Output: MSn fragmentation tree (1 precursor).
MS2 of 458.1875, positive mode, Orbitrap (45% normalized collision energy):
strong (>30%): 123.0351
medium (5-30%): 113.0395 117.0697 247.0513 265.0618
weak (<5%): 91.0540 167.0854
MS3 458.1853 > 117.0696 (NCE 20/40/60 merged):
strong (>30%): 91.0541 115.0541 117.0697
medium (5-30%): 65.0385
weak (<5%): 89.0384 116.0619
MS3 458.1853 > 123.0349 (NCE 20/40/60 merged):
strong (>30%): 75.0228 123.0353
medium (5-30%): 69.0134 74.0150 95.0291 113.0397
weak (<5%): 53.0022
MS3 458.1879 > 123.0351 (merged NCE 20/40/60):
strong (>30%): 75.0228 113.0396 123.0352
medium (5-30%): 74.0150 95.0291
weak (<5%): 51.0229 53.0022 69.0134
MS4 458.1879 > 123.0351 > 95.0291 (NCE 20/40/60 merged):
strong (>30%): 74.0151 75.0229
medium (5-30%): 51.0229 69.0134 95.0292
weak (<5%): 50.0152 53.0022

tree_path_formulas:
C27H25FN3O3+ -(C18H16FN3O3)-> C9H9+
- Adduct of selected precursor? [M+H]+
- Deduce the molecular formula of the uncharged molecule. C27H24FN3O3
- SMILES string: COc1cc(=O)n(-c2ccc(F)cc2)nc1C(=O)NCCC(c1ccccc1)c1ccccc1
